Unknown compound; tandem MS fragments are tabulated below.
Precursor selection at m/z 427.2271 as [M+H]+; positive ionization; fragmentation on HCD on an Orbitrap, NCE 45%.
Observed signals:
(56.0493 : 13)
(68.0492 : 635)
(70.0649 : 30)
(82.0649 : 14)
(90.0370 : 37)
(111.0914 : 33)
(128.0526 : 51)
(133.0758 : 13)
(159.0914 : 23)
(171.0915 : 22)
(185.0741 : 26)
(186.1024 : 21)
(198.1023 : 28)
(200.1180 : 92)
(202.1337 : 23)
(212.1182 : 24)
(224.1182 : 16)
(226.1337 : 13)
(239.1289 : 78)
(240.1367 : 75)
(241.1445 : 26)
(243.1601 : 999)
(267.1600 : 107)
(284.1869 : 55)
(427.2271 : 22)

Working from [M+H]+: M = 427.2271 - 1.0073 = 426.2198 Da.
Accurate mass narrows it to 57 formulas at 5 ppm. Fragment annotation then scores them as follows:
C22H30N6OS -0.8 ppm, 100%
C24H31ClN4O +2.8 ppm, 93%
C23H31N4O2P +3.2 ppm, 93%
Second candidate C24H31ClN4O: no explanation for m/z 128.0526. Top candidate C22H30N6OS: C6H10NS+.
Record: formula C22H30N6OS; mass accuracy -0.8 ppm; RDBE 11; chosen by fragment support.
Assigned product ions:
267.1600 C16H19N4+, loss of C6H12N2OS
243.1601 C14H19N4+, loss of C8H12N2OS
239.1289 C14H15N4+, loss of C8H16N2OS
200.1180 C12H14N3+, loss of C10H17N3OS
68.0492 C4H6N+, loss of C18H25N5OS
Bond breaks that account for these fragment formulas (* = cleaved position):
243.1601 *N1CCN(c2cc(C)nn2-c2ccccc2)CC1
239.1289 *N1CCN(c2cc(C)nn2-c2ccccc2)CC1
68.0492 *C1CNC(*)C1
The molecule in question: Teneligliptin (C22H30N6OS), SMILES N1(c2cc(C)nn2-c2ccccc2)CCN(C2CNC(C(=O)N3CCSC3)C2)CC1.
Compound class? Amino acids, peptides, and analogues
